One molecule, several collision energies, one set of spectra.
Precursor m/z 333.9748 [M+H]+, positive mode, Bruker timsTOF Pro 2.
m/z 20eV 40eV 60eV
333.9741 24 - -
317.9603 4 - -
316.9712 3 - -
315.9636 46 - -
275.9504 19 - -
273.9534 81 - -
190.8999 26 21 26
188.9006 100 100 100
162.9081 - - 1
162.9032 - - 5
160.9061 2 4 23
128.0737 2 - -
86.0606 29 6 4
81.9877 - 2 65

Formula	C11H12BrNO4S
Smiles	O=C(O)CC1COCCN1C(=O)c1csc(Br)c1
